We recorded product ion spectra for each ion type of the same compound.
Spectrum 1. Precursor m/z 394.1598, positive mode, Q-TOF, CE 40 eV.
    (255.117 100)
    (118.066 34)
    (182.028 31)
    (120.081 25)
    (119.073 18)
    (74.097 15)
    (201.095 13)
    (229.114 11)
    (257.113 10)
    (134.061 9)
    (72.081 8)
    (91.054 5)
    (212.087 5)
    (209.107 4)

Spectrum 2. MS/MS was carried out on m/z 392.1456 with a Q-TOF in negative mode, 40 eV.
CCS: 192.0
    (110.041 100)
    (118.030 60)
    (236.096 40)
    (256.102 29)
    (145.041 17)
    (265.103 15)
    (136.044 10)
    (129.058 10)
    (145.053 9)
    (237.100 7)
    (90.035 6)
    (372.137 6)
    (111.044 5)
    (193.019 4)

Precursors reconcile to 393.1525 from 394.1598 as [M+H]+, 393.1529 from 392.1456 as [M-H]-.
Elemental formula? C19H24FN3O3S
Annotate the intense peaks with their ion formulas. from the [M+H]+ precursor, 229.114 C14H14FN2+; 120.081 C8H10N+; 119.073 C8H9N+; 118.066 C8H8N+; 74.097 C4H12N+
Give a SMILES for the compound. CCN(CC)S(=O)(=O)c1cc(NCC(=O)Nc2ccccc2F)ccc1C
